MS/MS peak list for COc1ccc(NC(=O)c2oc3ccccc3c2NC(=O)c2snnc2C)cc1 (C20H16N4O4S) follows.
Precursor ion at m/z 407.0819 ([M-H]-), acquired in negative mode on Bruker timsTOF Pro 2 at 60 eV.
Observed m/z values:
mz,intensity,formula
70.9968,620,
102.0353,999,C7H4N-
118.0297,142,C7H4NO-
158.0242,137,
213.0671,128,
261.0676,262,C16H9N2O2-
288.0542,443,
289.0628,390,C17H9N2O3-
